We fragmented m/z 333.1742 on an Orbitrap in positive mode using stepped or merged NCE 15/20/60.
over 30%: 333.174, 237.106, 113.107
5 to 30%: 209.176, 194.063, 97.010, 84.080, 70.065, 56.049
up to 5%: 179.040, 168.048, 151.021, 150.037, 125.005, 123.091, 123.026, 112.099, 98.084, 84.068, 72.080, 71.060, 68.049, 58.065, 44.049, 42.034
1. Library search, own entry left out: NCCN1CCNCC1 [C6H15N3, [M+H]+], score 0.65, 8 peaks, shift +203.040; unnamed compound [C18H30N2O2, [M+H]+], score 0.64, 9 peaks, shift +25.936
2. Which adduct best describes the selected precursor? [M+H]+
3. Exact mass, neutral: 332.1671
4. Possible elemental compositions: C17H24N4OS (-0.5 ppm), C11H23F3N4O4 (-0.7 ppm), C12H24F4N4S (+3.4 ppm), C18H25N2O2P (+4.7 ppm); 18 CHNOPSFCl formulas within 5 ppm
5. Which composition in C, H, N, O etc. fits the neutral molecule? C17H24N4OS
6. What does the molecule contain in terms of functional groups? amide; tertiary amine; piperazine; thiophene; pyrazole
7. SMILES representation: Cc1cc(C)n(CCN2CCN(C(=O)Cc3cccs3)CC2)n1
